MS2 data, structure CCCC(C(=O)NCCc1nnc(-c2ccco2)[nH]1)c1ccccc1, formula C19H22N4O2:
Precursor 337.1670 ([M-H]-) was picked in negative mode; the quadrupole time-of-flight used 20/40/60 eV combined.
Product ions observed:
# large [over 30%]
177.0778	337.1671
# medium [5 to 30%]
120.0576	147.0440	148.0524
# small [up to 5%]
90.0366	178.0982
Ion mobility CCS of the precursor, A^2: 194.9
